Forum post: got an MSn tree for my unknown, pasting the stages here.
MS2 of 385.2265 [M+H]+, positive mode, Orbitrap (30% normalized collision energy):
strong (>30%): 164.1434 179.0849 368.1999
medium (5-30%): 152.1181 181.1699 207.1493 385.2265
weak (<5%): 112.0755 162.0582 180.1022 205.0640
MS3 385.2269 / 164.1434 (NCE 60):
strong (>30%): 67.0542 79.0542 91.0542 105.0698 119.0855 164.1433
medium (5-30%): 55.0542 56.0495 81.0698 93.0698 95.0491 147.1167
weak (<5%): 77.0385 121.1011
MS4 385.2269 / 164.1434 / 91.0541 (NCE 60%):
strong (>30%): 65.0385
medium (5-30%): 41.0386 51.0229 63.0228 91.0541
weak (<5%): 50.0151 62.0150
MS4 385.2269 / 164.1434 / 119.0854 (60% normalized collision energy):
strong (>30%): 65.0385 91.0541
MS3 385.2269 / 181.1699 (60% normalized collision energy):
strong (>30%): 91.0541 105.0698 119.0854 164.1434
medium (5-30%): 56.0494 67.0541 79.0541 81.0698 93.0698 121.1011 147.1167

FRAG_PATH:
C18H33N4O3S+, minus C7H15N3O3S gives C11H18N+, minus C2H7N gives C9H11+
C18H33N4O3S+, minus C7H12N2O3S gives C11H21N2+
{"formula": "C18H32N4O3S", "smiles": "CS(=O)(=O)N1CCCC1CNC(=O)NCC1(N)C2CC3CC(C2)CC1C3"}
